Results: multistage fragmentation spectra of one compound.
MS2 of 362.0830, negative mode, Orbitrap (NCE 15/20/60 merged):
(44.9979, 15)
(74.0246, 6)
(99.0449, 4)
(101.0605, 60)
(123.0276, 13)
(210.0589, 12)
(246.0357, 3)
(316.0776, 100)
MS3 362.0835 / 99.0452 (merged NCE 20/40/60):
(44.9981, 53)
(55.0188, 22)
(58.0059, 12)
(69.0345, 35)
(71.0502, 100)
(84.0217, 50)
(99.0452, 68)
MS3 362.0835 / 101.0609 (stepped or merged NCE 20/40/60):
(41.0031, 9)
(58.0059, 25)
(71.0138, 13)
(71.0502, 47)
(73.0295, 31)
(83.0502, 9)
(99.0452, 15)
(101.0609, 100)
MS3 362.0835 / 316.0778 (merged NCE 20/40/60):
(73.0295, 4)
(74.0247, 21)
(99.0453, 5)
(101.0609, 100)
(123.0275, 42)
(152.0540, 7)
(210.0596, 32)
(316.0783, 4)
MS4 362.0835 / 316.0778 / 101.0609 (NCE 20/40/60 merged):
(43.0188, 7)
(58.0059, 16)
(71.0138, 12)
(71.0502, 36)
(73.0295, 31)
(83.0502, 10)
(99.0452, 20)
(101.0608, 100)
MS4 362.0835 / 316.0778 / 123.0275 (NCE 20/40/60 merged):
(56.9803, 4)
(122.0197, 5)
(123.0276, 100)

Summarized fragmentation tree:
C15H21ClNO5S-, minus C10H14ClNO3S gives C5H7O2-
C15H21ClNO5S-, minus C10H12ClNO3S gives C5H9O2-
C15H21ClNO5S-, minus CH2O2 gives C14H19ClNO3S-, minus C9H10ClNOS gives C5H9O2-
C15H21ClNO5S-, minus CH2O2 gives C14H19ClNO3S-, minus C7H12ClNO3 gives C7H7S-
What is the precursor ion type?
[M+HCOO]-
Which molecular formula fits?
C14H20ClNO3S
Propose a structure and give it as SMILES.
C(CCc1ccc(Cl)s1)CNC(=O)C(O)C1(O)CCC1
